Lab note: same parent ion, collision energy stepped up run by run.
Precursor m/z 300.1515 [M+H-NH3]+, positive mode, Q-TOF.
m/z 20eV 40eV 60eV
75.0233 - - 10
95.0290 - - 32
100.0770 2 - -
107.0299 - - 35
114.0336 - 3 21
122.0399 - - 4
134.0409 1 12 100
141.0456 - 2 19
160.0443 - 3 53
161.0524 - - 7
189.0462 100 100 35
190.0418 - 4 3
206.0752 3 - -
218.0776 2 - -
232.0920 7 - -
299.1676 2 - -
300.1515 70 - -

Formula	C17H21FN4O
Smiles	CC(N)C1CCCN(C(=O)c2ccn(-c3ccccc3F)n2)C1
